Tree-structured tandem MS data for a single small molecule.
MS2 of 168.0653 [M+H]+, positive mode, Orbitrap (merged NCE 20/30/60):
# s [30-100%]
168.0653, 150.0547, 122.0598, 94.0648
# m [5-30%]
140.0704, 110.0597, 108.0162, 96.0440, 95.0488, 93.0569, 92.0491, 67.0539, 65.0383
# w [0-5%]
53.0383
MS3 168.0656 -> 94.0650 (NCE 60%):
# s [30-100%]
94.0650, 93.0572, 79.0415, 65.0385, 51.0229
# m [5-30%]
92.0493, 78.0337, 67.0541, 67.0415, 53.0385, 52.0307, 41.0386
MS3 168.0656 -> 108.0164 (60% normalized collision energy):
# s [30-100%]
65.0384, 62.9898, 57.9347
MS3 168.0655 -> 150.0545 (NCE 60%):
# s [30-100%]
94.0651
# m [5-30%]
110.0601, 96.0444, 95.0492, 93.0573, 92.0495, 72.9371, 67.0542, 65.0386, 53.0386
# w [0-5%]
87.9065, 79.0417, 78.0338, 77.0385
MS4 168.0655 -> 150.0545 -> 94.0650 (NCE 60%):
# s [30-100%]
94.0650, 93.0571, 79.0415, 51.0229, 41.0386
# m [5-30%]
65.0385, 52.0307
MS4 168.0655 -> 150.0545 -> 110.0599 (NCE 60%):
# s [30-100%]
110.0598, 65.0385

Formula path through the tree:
C8H10NO3+ -(C2H2O3)-> C6H8N+
C8H10NO3+ -(H2O)-> C8H8NO2+ -(C2O2)-> C6H8N+
C8H10NO3+ -(H2O)-> C8H8NO2+ -(C2O)-> C6H8NO+
What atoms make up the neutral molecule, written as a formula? C8H9NO3
Q: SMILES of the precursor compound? Cc1ccn(CC(=O)O)c(=O)c1
